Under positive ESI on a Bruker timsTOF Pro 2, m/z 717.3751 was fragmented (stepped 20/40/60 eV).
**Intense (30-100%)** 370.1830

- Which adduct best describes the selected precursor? [2M+Na]+
- How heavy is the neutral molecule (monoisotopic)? 347.1933
- Anyone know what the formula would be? C15H24F3N5O
- Which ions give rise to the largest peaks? 370.1830 C15H24F3N5NaO+
